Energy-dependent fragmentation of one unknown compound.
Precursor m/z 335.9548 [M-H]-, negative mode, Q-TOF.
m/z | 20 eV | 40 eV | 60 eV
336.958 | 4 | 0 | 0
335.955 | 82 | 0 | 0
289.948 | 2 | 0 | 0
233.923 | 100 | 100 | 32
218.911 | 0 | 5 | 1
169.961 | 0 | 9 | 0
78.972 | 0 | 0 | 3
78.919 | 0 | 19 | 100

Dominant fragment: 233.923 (C6H5BrNO2S-) at low energy, 78.919 (Br-) at high energy.
FRAGMENTS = 233.923 C6H5BrNO2S-; 78.919 Br-
FORMULA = C10H12BrNO5S
SMILES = CC(O)(CNS(=O)(=O)c1ccc(Br)cc1)C(=O)O
NAME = 3-(4-bromobenzenesulfonamido)-2-hydroxy-2-methylpropanoic acid
